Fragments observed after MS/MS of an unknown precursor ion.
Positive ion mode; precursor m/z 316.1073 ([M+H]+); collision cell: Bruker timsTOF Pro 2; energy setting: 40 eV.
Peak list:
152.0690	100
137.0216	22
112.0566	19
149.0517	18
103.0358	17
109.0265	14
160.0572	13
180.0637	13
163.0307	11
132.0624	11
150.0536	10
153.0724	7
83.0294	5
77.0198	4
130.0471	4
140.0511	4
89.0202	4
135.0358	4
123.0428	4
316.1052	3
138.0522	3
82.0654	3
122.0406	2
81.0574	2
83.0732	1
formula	C14H13F4N3O
smiles	CN1CC(c2nc(-c3ccccc3F)no2)C(C(F)(F)F)C1
